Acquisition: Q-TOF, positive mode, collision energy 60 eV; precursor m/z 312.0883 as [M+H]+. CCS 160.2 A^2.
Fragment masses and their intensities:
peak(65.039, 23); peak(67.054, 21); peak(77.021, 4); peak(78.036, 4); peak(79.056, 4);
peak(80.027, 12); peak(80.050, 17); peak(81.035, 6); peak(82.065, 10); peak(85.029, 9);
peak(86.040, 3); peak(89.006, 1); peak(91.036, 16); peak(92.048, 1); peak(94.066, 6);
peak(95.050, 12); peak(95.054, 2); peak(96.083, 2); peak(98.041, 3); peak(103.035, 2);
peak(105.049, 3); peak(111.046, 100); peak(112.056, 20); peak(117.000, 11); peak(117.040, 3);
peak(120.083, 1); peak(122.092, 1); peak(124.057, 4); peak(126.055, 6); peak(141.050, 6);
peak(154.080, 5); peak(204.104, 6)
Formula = C12H16F3NO3S
Smiles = FC(F)(F)CC1(C)CN(S(=O)(=O)c2cc(C)oc2C)C1
